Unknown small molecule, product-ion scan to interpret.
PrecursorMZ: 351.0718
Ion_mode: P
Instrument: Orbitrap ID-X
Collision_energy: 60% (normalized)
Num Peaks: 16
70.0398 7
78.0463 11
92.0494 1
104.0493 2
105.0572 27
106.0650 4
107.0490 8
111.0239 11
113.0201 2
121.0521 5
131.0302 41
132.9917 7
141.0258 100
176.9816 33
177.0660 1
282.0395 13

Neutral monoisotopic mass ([M+H]+): 351.0718 - 1.0073 = 350.0645 Da
Considering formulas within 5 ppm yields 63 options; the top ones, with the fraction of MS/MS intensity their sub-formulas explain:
C13H14F3N2O4P +0.6 ppm, 93%
C15H12F2N4O2S -1.1 ppm, 100%
C12H10F4N4O4 +2.0 ppm, 88%
C16H16FN2O2PS -2.5 ppm, 94%
C10H12F6N4OS +2.6 ppm, 88%
Second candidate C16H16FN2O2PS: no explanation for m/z 132.9917. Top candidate C15H12F2N4O2S: C5H3F2S+.
Taking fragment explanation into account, C15H12F2N4O2S ranks highest (-1.1 ppm; RDBE 11).
Working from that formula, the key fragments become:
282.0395 C13H10F2NO2S+, loss of C2H3N3
176.9816 C6H3F2O2S+, loss of C9H10N4
132.9917 C5H3F2S+, loss of C10H10N4O2
106.0650 C7H8N+, loss of C8H5F2N3O2S
70.0398 C2H4N3+, loss of C13H9F2NO2S
Observed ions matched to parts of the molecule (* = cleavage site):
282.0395 *Cc1ccc(NS(=O)(=O)c2cc(F)cc(F)c2)cc1
176.9816 *S(=O)(=O)c1cc(F)cc(F)c1
106.0650 *Cc1ccc(N*)cc1
70.0398 *n1cncn1
It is 3,5-DIFLUORO-N-{4-[(1H-1,2,4-TRIAZOL-1-YL)METHYL]PHENYL}BENZENE-1-SULFONAMIDE, C15H12F2N4O2S; SMILES string O=S(=O)(Nc1ccc(Cn2cncn2)cc1)c1cc(F)cc(F)c1.
